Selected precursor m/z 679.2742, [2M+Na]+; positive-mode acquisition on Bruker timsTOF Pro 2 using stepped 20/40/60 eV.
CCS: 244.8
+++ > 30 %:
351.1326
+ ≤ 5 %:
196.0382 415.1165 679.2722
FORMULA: C18H20N2O4
FRAGMENTS: 351.1326 C18H20N2NaO4+
SMILES: COCC1(C(=O)O)CCCN(C(=O)c2cccc3cccnc23)C1
NAME: 3-(methoxymethyl)-1-(quinoline-8-carbonyl)piperidine-3-carboxylic acid
